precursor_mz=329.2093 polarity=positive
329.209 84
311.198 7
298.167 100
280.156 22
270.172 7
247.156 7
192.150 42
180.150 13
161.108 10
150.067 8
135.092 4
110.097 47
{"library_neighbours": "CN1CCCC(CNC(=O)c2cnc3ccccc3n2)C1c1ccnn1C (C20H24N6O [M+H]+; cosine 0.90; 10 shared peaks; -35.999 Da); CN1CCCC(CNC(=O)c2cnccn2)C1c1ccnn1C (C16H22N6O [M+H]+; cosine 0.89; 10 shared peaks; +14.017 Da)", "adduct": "[M+H]+", "formula": "C17H24N6O", "fragments": "311.198 C17H23N6+; 298.167 C16H20N5O+; 280.156 C16H18N5+; 192.150 C11H18N3+; 180.150 C10H18N3+; 161.108 C10H13N2+; 150.067 C7H8N3O+; 110.097 C7H12N+", "neutral_losses": "H2O (water) to 311.198; CH5N (methylamine) to 298.167", "smiles": "Cc1ccnc(C(=O)NCC2CCCN(C)C2c2ccnn2C)n1", "instrument": "Bruker timsTOF Pro 2", "collision_energy": "20 eV", "ccs": "183.3"}
